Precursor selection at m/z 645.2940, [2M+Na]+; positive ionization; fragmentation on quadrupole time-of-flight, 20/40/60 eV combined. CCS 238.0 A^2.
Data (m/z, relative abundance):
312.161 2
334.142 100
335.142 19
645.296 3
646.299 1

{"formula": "C19H21NO3", "precursor_ion": "C38H42N2NaO6+"}
